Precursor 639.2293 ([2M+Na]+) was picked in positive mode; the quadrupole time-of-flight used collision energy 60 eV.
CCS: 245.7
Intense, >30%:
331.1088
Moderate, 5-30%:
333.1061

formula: C15H20N2O3S
precursor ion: C30H40N4NaO6S2+
